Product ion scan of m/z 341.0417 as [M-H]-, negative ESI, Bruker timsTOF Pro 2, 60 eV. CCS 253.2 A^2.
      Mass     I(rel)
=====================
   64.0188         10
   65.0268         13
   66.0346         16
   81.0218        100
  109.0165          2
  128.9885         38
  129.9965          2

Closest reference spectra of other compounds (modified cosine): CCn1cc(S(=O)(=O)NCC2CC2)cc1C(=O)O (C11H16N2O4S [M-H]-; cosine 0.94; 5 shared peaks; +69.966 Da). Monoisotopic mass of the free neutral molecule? 342.0486. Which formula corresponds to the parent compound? C14H12F2N2O4S. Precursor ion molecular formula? C14H11F2N2O4S-. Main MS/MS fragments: 128.9885 C4H3NO2S-, 81.0218 C4H3NO-, 66.0346 C4H4N-, 65.0268 C4H3N-, 64.0188 C4H2N-. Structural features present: carboxylic acid, sulfonamide, benzene ring. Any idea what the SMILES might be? O=C(O)c1cc(S(=O)(=O)N2Cc3ccccc3C(F)(F)C2)c[nH]1.
